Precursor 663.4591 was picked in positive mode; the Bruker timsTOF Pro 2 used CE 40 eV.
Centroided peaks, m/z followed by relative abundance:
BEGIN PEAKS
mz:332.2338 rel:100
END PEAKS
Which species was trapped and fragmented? [2M+H]+. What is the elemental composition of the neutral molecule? C19H29N3O2. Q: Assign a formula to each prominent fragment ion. 332.2338 C19H30N3O2+. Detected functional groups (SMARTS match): amide; pyrazole. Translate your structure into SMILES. N1(C(=O)c2cc3n(n2)CCCO3)CCCCCC1C1CCCCC1.
